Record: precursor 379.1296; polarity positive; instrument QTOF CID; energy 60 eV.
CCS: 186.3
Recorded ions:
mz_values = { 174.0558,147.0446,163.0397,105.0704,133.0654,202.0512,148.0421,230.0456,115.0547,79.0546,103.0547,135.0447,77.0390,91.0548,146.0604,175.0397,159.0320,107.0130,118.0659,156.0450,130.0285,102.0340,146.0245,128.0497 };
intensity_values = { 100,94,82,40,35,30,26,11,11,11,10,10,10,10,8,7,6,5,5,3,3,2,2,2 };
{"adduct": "[M+H]+", "formula": "C21H18N2O5", "smiles": "O=C(NC1c2ccccc2CC1O)c1ncoc1-c1ccc2c(c1)OCCO2"}
